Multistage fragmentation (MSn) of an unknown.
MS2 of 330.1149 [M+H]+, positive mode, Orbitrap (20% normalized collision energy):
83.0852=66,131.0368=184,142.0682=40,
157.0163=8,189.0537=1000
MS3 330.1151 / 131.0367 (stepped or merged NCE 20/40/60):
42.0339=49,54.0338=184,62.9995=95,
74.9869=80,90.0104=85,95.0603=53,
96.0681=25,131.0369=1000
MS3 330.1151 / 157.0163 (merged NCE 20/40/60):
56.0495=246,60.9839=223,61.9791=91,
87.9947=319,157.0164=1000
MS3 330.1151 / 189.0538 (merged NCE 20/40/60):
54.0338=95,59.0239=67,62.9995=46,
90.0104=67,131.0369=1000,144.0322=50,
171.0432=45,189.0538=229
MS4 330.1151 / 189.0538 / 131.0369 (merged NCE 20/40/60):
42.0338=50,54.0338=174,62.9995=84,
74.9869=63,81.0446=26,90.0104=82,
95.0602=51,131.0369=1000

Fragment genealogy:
C13H21ClN5OS+, minus C8H13N3OS gives C5H8ClN2+
C13H21ClN5OS+, minus C7H15N3S gives C6H6ClN2O+
C13H21ClN5OS+, minus C7H11NS gives C6H10ClN4O+, minus CH2N2O gives C5H8ClN2+
{"formula": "C13H20ClN5OS", "smiles": "Cc1nn(C)c(C(=O)NNC(=S)NC2CCCCC2)c1Cl", "name": "2-[(4-chloro-1,3-dimethyl-1H-pyrazol-5-yl)carbonyl]-N-cyclohexylhydrazinecarbothioamide"}
